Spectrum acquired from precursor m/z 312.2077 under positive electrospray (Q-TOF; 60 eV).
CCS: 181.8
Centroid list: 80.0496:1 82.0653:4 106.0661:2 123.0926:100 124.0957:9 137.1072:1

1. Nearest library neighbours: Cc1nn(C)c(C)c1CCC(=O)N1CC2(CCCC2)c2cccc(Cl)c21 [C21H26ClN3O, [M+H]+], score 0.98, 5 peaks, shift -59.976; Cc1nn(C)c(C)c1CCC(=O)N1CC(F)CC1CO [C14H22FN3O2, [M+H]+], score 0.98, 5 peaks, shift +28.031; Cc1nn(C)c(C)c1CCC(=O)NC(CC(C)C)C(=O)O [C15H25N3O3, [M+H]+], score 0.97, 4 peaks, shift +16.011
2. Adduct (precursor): [M+H]+
3. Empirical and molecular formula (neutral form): C19H25N3O
4. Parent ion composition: C19H26N3O+
5. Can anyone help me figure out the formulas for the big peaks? 123.0926 C7H11N2+
6. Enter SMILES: Cc1nn(C)c(C)c1CCC(=O)Nc1cccc2c1CCCC2
